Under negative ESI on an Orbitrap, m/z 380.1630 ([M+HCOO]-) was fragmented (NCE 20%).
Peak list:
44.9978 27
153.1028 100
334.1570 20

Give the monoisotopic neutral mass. 335.1645. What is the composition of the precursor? C18H23FN3O5-. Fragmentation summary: 334.1570 C17H21FN3O3-, 153.1028 C8H13N2O-. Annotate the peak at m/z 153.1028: C8H13N2O-. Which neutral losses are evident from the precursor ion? CH2O2 (formic acid from the adduct) to 334.1570. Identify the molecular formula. C17H22FN3O3. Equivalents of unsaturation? 8. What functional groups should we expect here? amide; methoxy; urea; benzene ring; pyrrolidine; aryl fluoride. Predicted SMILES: C1CCC(C(=O)NC2CC2)N1C(=O)NCc1ccc(OC)c(F)c1.
